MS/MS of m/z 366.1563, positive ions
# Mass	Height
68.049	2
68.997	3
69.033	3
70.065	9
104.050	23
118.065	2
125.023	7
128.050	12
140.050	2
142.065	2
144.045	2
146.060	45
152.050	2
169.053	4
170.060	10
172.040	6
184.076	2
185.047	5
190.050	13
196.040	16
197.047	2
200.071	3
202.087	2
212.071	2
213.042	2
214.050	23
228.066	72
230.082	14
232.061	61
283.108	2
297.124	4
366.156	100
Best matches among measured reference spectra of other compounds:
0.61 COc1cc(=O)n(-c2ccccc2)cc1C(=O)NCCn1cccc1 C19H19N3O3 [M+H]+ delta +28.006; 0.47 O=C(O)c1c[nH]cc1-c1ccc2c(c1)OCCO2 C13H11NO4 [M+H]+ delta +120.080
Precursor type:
[M+H]+
What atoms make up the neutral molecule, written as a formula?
C19H19N5O3
What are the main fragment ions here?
230.082 C13H12NO3+, 228.066 C13H10NO3+, 214.050 C12H8NO3+, 196.040 C12H6NO2+, 190.050 C10H8NO3+, 185.047 C11H7NO2+, 170.060 C11H8NO+, 70.065 C4H8N+
Any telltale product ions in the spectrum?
70.065 = pyrrolinium (proline/pyrrolidine immonium)
RDB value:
13
Please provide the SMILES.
COc1cc(=O)n(-c2ccccc2)cc1C(=O)N1CCC(n2nccn2)C1
MS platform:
Orbitrap ID-X
Collision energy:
NCE 20/45/60 merged
